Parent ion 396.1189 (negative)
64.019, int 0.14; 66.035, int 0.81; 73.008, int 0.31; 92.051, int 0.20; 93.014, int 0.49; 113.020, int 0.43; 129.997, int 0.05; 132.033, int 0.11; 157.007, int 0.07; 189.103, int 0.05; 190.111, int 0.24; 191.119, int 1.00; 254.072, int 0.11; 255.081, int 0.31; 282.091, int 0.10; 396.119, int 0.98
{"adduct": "[M-H]-", "formula": "C18H21F2N3O3S", "precursor_ion": "C18H20F2N3O3S-", "groups": "lactam; sulfonamide; benzene ring; aryl fluoride", "smiles": "CC(C)CN1CCn2cc(S(=O)(=O)NCc3ccc(F)cc3F)cc2C1=O", "instrument": "Orbitrap ID-X, MSn scans merged into one pseudo-MS2", "collision_energy": "stepped or merged NCE 20/40/45/60"}
